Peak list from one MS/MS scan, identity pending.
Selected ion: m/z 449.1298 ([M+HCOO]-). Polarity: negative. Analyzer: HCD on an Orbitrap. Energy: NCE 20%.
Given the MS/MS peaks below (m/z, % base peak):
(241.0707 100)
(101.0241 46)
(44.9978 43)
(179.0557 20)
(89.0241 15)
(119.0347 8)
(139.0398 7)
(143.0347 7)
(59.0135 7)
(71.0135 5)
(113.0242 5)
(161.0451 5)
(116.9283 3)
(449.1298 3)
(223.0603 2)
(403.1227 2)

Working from [M+HCOO]-: M = 449.1298 - 44.9982 = 404.1316 Da.
The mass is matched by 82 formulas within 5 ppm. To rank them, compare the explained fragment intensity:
C15H26F2O8S -0.1 ppm, 99%
C17H24O11 -0.7 ppm, 99%
C16H19F3N4O5 +2.1 ppm, 99%
Result: C17H24O11 (-0.7 ppm, RDBE 6). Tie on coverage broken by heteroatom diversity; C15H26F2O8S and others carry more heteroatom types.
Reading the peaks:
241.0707 C11H13O6-, loss of C7H12O7
179.0557 C6H11O6-, loss of C12H14O7
101.0241 C4H5O3-, loss of C14H20O10
89.0241 C3H5O3-, loss of C15H20O10
44.9978 CHO2-, loss of C17H24O11
Which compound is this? Theviridoside, C17H24O11, SMILES COC(=O)C1=COC(OC2OC(CO)C(O)C(O)C2O)C2C(CO)=CCC12O.
